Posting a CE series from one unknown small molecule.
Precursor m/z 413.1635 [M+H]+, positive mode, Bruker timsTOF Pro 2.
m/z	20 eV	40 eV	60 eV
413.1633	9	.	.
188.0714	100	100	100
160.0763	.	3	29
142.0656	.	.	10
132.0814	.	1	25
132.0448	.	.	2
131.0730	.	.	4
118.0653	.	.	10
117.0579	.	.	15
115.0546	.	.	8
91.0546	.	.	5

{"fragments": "188.0714 C11H10NO2+, 160.0763 C10H10NO+, 132.0814 C9H10N+, 117.0579 C8H7N+", "formula": "C23H25ClN2O3", "smiles": "CN1C(=O)CCc2cc(C(=O)NCC3(c4ccc(Cl)cc4)CCOCC3)ccc21"}
